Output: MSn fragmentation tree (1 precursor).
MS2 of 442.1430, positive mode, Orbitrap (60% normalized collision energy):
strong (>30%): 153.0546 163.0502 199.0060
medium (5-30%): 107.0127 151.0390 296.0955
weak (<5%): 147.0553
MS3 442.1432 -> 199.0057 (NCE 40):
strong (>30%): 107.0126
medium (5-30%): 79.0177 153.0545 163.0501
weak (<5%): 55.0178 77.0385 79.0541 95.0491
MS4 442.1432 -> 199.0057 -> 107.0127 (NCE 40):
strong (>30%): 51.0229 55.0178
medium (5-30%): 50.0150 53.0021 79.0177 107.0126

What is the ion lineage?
C22H24N3O5S+ -(C14H17N3O)-> C8H7O4S+ -(C2H4O2S)-> C6H3O2+
Question: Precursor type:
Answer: [M+H]+
Question: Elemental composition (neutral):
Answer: C22H23N3O5S
Question: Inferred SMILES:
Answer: O=c1c2ccccc2ncn1CC1CCN(S(=O)(=O)c2ccc3c(c2)OCCO3)CC1
